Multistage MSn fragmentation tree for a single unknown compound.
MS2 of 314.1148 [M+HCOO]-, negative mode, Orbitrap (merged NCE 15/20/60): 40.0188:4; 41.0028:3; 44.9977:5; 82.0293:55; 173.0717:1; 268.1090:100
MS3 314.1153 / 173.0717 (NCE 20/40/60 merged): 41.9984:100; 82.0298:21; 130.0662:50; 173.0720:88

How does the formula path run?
C16H16N3O4-, minus C6H7NO3 gives C10H9N2O-
Formula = C15H15N3O2
Smiles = Cc1ccc2[nH]c(C(=O)NCc3cc(C)on3)cc2c1
